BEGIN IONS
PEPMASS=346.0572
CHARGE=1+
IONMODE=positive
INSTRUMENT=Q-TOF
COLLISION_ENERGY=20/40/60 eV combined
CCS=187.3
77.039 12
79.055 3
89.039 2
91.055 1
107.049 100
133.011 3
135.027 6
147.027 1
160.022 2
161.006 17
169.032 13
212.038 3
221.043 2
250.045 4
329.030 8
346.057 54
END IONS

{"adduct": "[M+H]+", "candidate_formulas": "C17H7N5O4 (+0.3 ppm), C17H15NO3S2 (+1.7 ppm), C13H16Cl2F3NO2 (-3.2 ppm), C11H16N5O2PS2 (+4.7 ppm), C11H9F2N5O6 (-6.3 ppm); 104 CHNOPSFCl formulas within 10 ppm", "formula": "C17H15NO3S2", "neutral_losses": "H3N (ammonia) to 329.030", "rdbe": "11", "groups": "amide, sulfone, benzene ring, thiophene", "smiles": "CS(=O)(=O)c1ccc(CNC(=O)c2csc3ccccc23)cc1"}
